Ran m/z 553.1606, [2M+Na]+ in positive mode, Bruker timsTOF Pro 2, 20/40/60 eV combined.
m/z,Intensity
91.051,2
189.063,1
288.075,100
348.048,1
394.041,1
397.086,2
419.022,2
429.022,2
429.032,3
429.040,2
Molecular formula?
C12H12FN3O3
Contained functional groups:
amide, benzene ring, morpholine, aryl fluoride
Proposed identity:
4-(4-fluoro-1,3-benzoxazol-2-yl)morpholine-2-carboxamide
Candidate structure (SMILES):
NC(=O)C1CN(c2nc3c(F)cccc3o2)CCO1
